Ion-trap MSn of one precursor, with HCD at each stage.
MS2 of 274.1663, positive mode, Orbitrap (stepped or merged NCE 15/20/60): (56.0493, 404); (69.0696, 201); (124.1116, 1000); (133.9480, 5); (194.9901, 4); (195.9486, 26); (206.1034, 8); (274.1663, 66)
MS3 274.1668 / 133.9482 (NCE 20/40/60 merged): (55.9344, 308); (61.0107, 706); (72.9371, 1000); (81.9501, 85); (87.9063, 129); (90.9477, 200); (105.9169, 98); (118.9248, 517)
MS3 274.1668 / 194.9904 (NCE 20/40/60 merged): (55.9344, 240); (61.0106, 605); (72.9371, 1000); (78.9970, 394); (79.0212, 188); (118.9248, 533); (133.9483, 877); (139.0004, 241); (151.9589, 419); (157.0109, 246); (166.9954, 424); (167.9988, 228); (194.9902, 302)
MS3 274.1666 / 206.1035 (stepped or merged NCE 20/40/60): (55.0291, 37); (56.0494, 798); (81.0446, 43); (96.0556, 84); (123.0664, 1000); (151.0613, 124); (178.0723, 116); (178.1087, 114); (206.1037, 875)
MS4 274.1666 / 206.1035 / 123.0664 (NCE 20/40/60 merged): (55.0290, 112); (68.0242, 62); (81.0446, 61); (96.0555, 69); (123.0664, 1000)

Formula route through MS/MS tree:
C14H20N5O+, minus C5H8 gives C9H12N5O+, minus C4H5NO gives C5H7N4+
- Ion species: [M+H]+
- Elemental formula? C14H19N5O
- Annotation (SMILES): Cn1ccc(-c2noc(C3CCN3C3CCCC3)n2)n1
